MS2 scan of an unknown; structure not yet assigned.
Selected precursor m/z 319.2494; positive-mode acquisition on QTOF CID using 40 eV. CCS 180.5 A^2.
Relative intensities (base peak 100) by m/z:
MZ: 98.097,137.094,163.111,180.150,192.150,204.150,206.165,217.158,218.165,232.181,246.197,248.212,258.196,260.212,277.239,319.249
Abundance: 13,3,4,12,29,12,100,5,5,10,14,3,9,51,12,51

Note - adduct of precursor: [M+H]+. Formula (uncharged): C18H30N4O. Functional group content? amide, aniline nitrogen, piperidine, pyrimidine. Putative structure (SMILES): CC(=O)NCC1CCCN(c2nc(C)c(CC(C)C)c(C)n2)C1.
